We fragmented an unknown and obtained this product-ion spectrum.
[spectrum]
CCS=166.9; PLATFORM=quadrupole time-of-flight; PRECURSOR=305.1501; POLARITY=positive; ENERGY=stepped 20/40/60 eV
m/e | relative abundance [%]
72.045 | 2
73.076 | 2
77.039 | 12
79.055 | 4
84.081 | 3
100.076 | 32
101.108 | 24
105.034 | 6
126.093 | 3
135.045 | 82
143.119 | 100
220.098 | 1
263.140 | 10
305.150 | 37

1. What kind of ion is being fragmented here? [M+H]+
2. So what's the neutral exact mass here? 304.1423
3. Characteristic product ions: 135.045 = methylenedioxybenzyl or methoxybenzoyl, 77.039 = phenyl
4. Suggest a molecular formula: C16H20N2O4
5. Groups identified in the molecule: amide, benzene ring
6. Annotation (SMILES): CC(=O)N1CCCN(C(=O)Cc2ccc3c(c2)OCO3)CC1
